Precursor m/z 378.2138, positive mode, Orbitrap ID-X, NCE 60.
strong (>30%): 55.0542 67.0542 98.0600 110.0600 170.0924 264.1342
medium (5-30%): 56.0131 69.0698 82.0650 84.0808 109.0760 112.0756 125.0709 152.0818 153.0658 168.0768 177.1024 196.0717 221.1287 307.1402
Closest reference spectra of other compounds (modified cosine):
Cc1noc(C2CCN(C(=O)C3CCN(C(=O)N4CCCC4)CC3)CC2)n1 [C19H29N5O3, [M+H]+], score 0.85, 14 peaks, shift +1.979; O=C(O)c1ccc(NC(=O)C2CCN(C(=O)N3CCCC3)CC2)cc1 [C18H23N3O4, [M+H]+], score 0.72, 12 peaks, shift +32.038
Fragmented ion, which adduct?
[M+H]+
Possible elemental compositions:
C18H27N5O4 (+0.6 ppm), C14H31F3N3O3P (+2.7 ppm), C17H31NO8 (+4.1 ppm); 21 CHNOPSFCl formulas within 5 ppm
Formula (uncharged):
C18H27N5O4
Which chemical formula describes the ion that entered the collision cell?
C18H28N5O4+
Key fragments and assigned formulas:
264.1342 C13H18N3O3+, 170.0924 C7H12N3O2+, 168.0768 C7H10N3O2+, 112.0756 C6H10NO+, 110.0600 C6H8NO+, 98.0600 C5H8NO+, 67.0542 C5H7+, 55.0542 C4H7+
Proposed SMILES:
O=c1[nH]nc(C2CCN(C(=O)C3CCN(C(=O)N4CCCC4)CC3)CC2)o1
